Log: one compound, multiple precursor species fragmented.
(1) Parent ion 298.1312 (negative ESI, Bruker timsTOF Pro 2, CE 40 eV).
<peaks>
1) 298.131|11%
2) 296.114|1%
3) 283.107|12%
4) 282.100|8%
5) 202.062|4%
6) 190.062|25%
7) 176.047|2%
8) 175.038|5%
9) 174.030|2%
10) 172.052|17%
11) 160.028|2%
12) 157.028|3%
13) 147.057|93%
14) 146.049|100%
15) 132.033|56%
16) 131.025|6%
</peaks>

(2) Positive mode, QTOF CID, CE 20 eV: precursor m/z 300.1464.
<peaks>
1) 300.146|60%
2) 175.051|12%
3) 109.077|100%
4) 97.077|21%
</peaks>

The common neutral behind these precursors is 299.1385 from 298.1312 as [M-H]-; 299.1391 from 300.1464 as [M+H]+.
Q: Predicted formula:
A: C15H17N5O2
Q: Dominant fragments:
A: from the [M+H]+ precursor, 175.051 C9H7N2O2+, 109.077 C6H9N2+, 97.077 C5H9N2+
Q: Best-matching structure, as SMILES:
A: Cc1c(CNC(=O)c2ccc3c(c2)[nH]c(=O)n3C)cnn1C
Q: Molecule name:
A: N-[(1,5-dimethyl-1H-pyrazol-4-yl)methyl]-1-methyl-2-oxo-2,3-dihydro-1H-1,3-benzodiazole-5-carboxamide
